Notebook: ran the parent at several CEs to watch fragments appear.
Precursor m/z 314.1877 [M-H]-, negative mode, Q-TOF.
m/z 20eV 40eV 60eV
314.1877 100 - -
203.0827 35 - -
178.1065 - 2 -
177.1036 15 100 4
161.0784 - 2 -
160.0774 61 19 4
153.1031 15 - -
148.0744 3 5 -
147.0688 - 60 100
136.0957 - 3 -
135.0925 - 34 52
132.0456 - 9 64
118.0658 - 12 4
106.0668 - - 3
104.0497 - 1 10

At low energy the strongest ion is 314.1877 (C18H24N3O2-), but at high energy 147.0688 (C9H9NO-) outgrows it.
Fragments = 203.0827 C11H11N2O2-, 177.1036 C10H13N2O-, 160.0774 C10H10NO-, 153.1031 C8H13N2O-, 147.0688 C9H9NO-, 135.0925 C8H11N2-, 132.0456 C8H6NO-, 118.0658 C8H8N-
Formula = C18H25N3O2
Name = N-[4-(2-{[(dicyclopropylmethyl)carbamoyl]amino}ethyl)phenyl]acetamide
Smiles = CC(=O)Nc1ccc(CCNC(=O)NC(C2CC2)C2CC2)cc1
